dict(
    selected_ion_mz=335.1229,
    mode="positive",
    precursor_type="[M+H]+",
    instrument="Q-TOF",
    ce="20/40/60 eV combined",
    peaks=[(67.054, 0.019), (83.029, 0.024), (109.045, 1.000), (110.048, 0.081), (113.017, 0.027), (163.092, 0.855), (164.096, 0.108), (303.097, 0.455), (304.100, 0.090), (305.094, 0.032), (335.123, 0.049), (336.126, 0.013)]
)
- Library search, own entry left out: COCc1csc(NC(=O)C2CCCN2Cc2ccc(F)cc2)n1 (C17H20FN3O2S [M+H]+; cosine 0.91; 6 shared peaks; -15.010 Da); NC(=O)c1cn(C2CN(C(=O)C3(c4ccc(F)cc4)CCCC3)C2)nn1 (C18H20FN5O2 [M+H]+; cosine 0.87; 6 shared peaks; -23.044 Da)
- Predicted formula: C17H19FN2O2S
- Main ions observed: 303.097 C16H16FN2OS+, 163.092 C11H12F+, 109.045 C7H6F+
- Equivalents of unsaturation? 9
- Structure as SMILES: COCc1csc(NC(=O)C2(c3ccc(F)cc3)CCCC2)n1
